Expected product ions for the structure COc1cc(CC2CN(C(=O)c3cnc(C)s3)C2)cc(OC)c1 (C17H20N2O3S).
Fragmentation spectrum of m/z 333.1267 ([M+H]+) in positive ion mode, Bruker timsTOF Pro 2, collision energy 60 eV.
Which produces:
m/z	I(rel)	Ion
91.0544	0.144	C7H7+
98.0062	1.000	C4H4NS+
100.0215	0.170	C4H6NS+
105.0701	0.099	C8H9+
115.0547	0.174	C9H7+
116.0622	0.095	C9H8+
117.0701	0.138	C9H9+
121.0651	0.128	C8H9O+
126.0011	0.109	C5H4NOS+
131.0499	0.097	C9H7O+
133.0651	0.134	C9H9O+
144.0572	0.093	C10H8O+
145.0652	0.152	C10H9O+
155.0280	0.172	C6H7N2OS+
161.0603	0.231	C10H9O2+
